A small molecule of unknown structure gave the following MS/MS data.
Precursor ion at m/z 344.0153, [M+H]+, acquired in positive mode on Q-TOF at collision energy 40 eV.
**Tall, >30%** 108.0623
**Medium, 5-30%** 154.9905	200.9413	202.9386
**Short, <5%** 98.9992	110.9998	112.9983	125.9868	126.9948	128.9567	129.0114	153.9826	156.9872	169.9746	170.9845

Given [M+H]+, one obtains M = 344.0153 - 1.0073 = 343.0080 Da.
107 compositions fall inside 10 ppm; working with C11H12ClF2NO5S (-3.7 ppm; RDBE 5).
Subformula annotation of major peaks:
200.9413 C7H2ClO3S+, loss of C4H11F2NO2
126.9948 C6H4ClO+, loss of C5H9F2NO4S
Fragmentation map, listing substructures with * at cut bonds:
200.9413 *c1cc(Cl)cc(S(*)(=O)=O)c1OC
Match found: C11H12ClF2NO5S / FC(F)CN(C)S(=O)(=O)c1cc(Cl)cc(C(=O)O)c1OC
